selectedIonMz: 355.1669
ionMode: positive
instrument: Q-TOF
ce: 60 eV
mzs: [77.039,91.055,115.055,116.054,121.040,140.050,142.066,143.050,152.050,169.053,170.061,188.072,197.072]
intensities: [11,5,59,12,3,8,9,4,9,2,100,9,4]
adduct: [M+H]+
formula: C20H22N2O4
groups: amide, alcohol, benzene ring, pyridine
smiles: O=C(NC1CC(O)C12CCOCC2)c1cc(Oc2ccccc2)ccn1
